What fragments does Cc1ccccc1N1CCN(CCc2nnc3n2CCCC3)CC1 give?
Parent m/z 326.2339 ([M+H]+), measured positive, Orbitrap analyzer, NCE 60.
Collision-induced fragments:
m/z 42.034 (111); m/z 70.065 (1000); m/z 117.057 (23); m/z 118.065 (225); m/z 130.065 (28)
m/z 131.073 (141); m/z 146.096 (710); m/z 150.102 (29); m/z 174.115 (279); m/z 189.138 (146)
